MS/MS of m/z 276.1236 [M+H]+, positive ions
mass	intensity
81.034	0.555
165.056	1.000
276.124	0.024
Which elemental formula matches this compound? C15H17NO4. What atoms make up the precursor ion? C15H18NO4+. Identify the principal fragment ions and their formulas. 165.056 C9H9O3+, 81.034 C5H5O+. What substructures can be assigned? amide; methoxy; benzene ring; furan. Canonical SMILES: COc1cccc(C(=O)N(C)Cc2ccco2)c1OC. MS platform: Bruker timsTOF Pro 2. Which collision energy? 20 eV. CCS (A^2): 158.5.
